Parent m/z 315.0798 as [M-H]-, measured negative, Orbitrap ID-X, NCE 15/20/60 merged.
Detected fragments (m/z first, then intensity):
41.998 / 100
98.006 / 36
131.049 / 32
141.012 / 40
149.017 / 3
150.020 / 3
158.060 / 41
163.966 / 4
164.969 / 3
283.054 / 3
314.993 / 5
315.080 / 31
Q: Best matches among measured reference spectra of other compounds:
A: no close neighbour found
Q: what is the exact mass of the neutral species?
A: 316.0882
Q: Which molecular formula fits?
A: C16H16N2O3S
Q: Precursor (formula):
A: C16H15N2O3S-
Q: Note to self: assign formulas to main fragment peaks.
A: 158.060 C10H8NO-, 141.012 C5H5N2OS-, 131.049 C9H7O-, 98.006 C4H4NS-, 41.998 CNO-
Q: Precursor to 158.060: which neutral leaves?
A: C6H7NO2S
Q: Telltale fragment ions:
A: 41.998 = cyanate
Q: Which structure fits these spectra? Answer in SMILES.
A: COC(CNC(=O)Nc1cccs1)c1cc2ccccc2o1
